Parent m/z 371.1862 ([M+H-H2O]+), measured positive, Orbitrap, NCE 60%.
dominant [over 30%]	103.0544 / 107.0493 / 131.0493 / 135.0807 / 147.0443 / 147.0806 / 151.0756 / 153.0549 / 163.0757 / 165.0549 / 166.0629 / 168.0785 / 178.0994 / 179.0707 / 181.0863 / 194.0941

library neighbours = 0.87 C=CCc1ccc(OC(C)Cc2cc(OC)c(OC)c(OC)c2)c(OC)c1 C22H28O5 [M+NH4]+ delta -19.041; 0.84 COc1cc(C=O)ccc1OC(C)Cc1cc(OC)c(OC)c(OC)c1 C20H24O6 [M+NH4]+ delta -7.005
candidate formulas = C22H28O6 (+2.3 ppm), C12H26F2N6O6 (+3.3 ppm), C13H33N4O5PS (-3.7 ppm); 44 CHNOPSFCl formulas within 5 ppm
formula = C22H28O6
fragments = 194.0941 C11H14O3+; 181.0863 C10H13O3+; 179.0707 C10H11O3+; 178.0994 C11H14O2+; 163.0757 C10H11O2+; 151.0756 C9H11O2+; 147.0443 C9H7O2+; 103.0544 C8H7+
class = Phenylpropanoids and polyketides > Cinnamyl alcohols
smiles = COc1cc(C=CCO)ccc1OC(C)Cc1cc(OC)c(OC)c(OC)c1
